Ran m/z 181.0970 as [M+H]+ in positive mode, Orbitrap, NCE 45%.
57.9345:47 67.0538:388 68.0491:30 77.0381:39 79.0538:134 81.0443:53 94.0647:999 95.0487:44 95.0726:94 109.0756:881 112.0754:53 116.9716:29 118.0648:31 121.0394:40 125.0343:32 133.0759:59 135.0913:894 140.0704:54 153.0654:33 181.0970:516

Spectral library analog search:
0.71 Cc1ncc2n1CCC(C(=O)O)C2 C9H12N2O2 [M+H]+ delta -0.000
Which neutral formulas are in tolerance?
C9H12N2O2 (-0.9 ppm), C4H13ClN6 (+3.9 ppm)
Chemical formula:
C9H12N2O2
Which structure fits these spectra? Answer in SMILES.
Cc1nc2c([nH]1)CC(C(=O)O)CC2
